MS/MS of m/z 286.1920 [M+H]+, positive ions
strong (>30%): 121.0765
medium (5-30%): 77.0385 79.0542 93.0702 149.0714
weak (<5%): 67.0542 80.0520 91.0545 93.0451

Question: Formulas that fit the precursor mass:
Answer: C17H23N3O (+2.1 ppm), C15H28NO2P (-3.7 ppm), C7H24FN9S (-4.3 ppm), C12H23F4N3 (+6.7 ppm), C10H20FN9 (+7.6 ppm); 11 CHNOPSFCl formulas within 10 ppm
Question: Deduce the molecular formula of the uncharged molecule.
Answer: C17H23N3O
Question: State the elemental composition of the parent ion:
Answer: C17H24N3O+
Question: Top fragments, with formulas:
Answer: 149.0714 C8H9N2O+, 121.0765 C7H9N2+, 93.0702 C7H9+, 91.0545 C7H7+, 79.0542 C6H7+, 77.0385 C6H5+
Question: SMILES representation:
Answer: Cc1nccc(CCC(=O)N2CC3(CCC3)C2C2CC2)n1
Question: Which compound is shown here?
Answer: 1-{1-cyclopropyl-2-azaspiro[3.3]heptan-2-yl}-3-(2-methylpyrimidin-4-yl)propan-1-one
Question: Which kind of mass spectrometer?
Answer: Bruker timsTOF Pro 2
Question: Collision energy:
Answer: 40 eV
Question: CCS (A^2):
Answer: 167.1
